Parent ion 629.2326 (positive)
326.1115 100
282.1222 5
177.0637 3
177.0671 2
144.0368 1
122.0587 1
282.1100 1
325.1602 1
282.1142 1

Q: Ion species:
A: [2M+Na]+
Q: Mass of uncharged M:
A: 303.1219
Q: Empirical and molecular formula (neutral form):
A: C15H17N3O4
Q: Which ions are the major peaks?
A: 326.1115 C15H17N3NaO4+; 282.1222 C14H17N3NaO2+
Q: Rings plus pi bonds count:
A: 9
Q: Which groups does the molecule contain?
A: carboxylic acid, amide, furan, pyrazole
Q: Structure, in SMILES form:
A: C1CN(C(=O)c2cn(C)nc2CC)C(C(=O)O)c2ccoc21
Q: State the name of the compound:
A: 5-(3-ethyl-1-methyl-1H-pyrazole-4-carbonyl)-4H,5H,6H,7H-furo[3,2-c]pyridine-4-carboxylic acid
Q: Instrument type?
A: Bruker timsTOF Pro 2
Q: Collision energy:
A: stepped 20/40/60 eV
Q: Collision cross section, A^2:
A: 247.0
